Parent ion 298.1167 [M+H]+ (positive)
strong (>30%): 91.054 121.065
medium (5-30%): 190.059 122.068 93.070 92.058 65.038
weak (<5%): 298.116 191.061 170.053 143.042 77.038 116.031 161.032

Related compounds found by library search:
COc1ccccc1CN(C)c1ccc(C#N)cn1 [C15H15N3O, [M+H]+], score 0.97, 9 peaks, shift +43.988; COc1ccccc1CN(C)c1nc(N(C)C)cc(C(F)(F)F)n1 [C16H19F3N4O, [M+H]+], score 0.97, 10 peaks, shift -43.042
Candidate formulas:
C9H20FN5OS2 (+0.3 ppm), C14H14F3N3O (+1.8 ppm), C10H16N7O2P (-3.0 ppm), C10H21FN3O2PS (+6.1 ppm), C11H15N5O5 (+7.1 ppm); 33 CHNOPSFCl formulas within 10 ppm
Provide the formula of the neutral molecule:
C14H14F3N3O
What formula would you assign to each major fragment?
190.059 C7H7F3N3+, 121.065 C8H9O+, 93.070 C7H9+, 91.054 C7H7+, 65.038 C5H5+
Class-specific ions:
91.054 = benzyl/tropylium; 77.038 = phenyl
Tentative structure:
COc1ccccc1CNc1nc(C)cc(C(F)(F)F)n1
Which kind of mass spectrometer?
Bruker timsTOF Pro 2
CE:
20/40/60 eV combined
CCS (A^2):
161.5
